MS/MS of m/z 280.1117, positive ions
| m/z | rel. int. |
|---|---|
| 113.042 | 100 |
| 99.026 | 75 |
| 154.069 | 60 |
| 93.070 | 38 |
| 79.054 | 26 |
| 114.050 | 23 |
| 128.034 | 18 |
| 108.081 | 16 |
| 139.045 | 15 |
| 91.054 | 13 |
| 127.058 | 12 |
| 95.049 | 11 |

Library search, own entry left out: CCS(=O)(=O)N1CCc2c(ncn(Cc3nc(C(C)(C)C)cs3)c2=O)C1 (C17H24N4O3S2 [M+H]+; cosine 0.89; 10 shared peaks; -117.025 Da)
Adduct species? [M+H]+
Possible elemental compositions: C13H17N3O2S (+1.0 ppm), C11H19FNO4P (+3.0 ppm), C8H12F3N7O (-4.0 ppm); 13 CHNOPSFCl formulas within 5 ppm
Formula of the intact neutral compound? C13H17N3O2S
Give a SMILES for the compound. Cc1ocnc1C(=O)NCc1nc(C(C)(C)C)cs1
Which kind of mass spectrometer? Orbitrap ID-X
Which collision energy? 60% (normalized)
